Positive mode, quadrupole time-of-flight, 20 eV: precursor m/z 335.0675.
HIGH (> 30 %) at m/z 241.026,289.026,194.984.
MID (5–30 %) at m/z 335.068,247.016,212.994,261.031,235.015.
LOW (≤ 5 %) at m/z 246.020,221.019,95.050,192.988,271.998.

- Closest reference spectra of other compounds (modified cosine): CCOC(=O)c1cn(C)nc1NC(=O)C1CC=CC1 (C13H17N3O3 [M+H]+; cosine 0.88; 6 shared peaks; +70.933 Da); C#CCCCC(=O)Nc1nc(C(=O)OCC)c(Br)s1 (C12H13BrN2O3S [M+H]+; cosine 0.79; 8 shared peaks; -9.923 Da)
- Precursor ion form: [M+H]+
- Formula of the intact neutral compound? C13H13F3N2O3S
- Main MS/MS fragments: 289.026 C11H8F3N2O2S+; 241.026 C7H8F3N2O2S+; 194.984 C5H2F3N2OS+
- Give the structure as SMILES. C#CCCCC(=O)Nc1nc(C(=O)OCC)c(C(F)(F)F)s1
